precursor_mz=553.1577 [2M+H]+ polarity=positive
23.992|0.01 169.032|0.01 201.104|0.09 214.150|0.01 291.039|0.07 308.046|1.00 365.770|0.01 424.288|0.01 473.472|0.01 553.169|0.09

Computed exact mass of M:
276.0744
Assigned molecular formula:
C11H14F2N2O2S
Elemental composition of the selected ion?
C22H29F4N4O4S2+
Instrument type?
Bruker timsTOF Pro 2
Which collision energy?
stepped 20/40/60 eV
CCS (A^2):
214.0
